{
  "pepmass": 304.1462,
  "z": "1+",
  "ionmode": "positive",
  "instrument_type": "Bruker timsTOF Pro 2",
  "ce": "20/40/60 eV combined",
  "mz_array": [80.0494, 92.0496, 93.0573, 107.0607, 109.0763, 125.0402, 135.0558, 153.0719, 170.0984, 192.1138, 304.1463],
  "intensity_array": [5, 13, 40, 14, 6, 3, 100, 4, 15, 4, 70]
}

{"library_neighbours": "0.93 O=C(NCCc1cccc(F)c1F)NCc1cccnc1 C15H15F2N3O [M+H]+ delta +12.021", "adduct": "[M+H]+", "neutral_mass": "303.1383", "formula": "C16H18FN3O2", "precursor_ion": "C16H19FN3O2+", "fragments": "170.0984 C9H13FNO+; 153.0719 C9H10FO+; 135.0558 C7H7N2O+; 109.0763 C6H9N2+; 107.0607 C6H7N2+; 93.0573 C6H7N+; 92.0496 C6H6N+; 80.0494 C5H6N+", "groups": "urea, benzene ring, pyridine, aryl fluoride", "smiles": "CC(COc1ccccc1F)NC(=O)NCc1cccnc1"}
